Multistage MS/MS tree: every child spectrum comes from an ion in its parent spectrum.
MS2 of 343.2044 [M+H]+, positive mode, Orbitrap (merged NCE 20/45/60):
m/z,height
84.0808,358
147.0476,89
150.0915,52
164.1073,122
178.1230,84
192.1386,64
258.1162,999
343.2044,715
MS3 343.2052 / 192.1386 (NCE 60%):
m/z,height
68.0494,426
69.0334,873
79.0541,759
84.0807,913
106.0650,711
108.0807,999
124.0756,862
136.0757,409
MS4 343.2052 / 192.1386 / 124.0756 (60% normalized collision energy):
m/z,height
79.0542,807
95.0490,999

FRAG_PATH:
C17H31N2O3S+, minus C5H13NO2S gives C12H18NO+, minus C5H8 gives C7H10NO+
- Top-ranked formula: C17H30N2O3S
- In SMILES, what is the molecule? C(C(=O)N1CCCC1CN1CCCCC1)C1CCCS(=O)(=O)C1
